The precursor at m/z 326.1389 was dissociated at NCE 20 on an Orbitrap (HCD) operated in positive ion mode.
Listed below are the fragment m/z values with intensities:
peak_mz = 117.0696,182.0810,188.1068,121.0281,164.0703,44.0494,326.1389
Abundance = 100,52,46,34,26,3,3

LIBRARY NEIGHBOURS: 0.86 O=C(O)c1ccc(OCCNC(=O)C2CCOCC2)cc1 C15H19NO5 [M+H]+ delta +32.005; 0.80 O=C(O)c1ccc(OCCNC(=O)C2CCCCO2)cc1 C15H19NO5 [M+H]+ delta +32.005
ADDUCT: [M+H]+
CANDIDATE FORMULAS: C11H21ClFN5O3 (-0.2 ppm), C19H19NO4 (+0.7 ppm), C13H25Cl2N3O2 (-2.3 ppm), C14H28ClNOS2 (+4.7 ppm); 21 CHNOPSFCl formulas within 5 ppm
FORMULA: C19H19NO4
PRECURSOR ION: C19H20NO4+
FRAGMENTS: 188.1068 C12H14NO+; 182.0810 C9H12NO3+; 164.0703 C9H10NO2+; 121.0281 C7H5O2+; 117.0696 C9H9+; 44.0494 C2H6N+
RDBE: 11
SMILES: N(CCOc1ccc(C(=O)O)cc1)C(=O)C1CCc2ccccc21
